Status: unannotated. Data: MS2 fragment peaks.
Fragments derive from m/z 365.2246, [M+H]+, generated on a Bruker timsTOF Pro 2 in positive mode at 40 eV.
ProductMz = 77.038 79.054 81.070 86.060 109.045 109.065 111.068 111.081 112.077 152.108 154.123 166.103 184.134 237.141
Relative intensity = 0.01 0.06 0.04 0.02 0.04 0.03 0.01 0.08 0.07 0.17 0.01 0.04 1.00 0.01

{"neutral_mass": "364.2162", "precursor_ion": "C20H30FN2O3+", "fragments": "184.134 C10H18NO2+, 112.077 C6H10NO+, 111.081 C7H11O+, 109.045 C7H6F+, 79.054 C6H7+", "diagnostic_ions": "109.045 = fluorobenzyl", "formula": "C20H29FN2O3", "rdbe": "7", "groups": "amide, methoxy, tertiary amine, benzene ring, morpholine, aryl fluoride", "smiles": "CCN(Cc1cccc(F)c1)C(=O)CN1CCOC2CCC(OC)CC21"}
